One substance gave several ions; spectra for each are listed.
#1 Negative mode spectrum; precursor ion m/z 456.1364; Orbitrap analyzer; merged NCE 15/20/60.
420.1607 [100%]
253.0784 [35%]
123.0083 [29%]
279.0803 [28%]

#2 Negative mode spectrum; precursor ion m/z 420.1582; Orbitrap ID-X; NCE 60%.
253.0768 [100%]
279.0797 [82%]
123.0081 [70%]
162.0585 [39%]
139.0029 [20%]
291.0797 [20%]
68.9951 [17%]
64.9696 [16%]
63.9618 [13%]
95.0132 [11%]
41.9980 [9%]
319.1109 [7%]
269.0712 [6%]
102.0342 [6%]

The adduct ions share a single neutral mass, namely 421.1670 from 456.1364 as [M+Cl]-; 421.1655 from 420.1582 as [M-H]-.
Molecular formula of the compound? C20H27N3O5S
What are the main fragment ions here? from the [M-H]- precursor, 291.0797 C14H15N2O3S-; 279.0797 C13H15N2O3S-; 162.0585 C6H12NO2S-; 64.9696 HO2S-; 63.9618 O2S-
Structure, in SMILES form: CCc1noc(NC(C)=O)c1-c1ccc(OC)c(S(=O)(=O)N2CCC(C)CC2)c1
Best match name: N-(3-ETHYL-4-{4-METHOXY-3-[(4-METHYLPIPERIDIN-1-YL)SULFONYL]PHENYL}-1,2-OXAZOL-5-YL)ACETAMIDE
